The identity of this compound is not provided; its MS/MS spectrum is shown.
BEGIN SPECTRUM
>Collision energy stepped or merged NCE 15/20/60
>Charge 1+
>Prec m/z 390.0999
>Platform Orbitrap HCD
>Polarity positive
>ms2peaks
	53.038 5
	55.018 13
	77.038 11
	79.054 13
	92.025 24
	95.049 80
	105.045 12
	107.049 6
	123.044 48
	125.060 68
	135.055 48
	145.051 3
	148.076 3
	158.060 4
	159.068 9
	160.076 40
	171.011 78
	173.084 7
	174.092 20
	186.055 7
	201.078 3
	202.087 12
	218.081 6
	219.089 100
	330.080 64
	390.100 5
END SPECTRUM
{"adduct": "[M+H]+", "precursor_ion": "C19H20NO6S+", "fragments": "330.080 C17H16NO4S+; 219.089 C12H13NO3+; 174.092 C11H12NO+; 171.011 C7H7O3S+; 160.076 C10H10NO+; 95.049 C6H7O+; 92.025 C6H4O+; 55.018 C3H3O+", "diagnostic_ions": "77.038 = phenyl", "formula": "C19H19NO6S", "groups": "carboxylic acid, methoxy, benzene ring, indole", "smiles": "COc1ccc(S(=O)(=O)n2cc(CCC(=O)O)c3cc(OC)ccc32)cc1", "name": "Indeglitazar"}
